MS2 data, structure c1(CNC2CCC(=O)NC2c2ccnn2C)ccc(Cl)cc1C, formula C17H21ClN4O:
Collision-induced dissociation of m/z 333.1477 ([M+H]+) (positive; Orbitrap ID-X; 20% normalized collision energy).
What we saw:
tall, over 30% at m/z 139.0302.
medium, 5 to 30% at m/z 316.1216 [C17H19ClN3O+],95.0597 [C5H7N2+].
short, up to 5% at m/z 190.0970 [C10H12N3O+],178.0970 [C9H12N3O+].
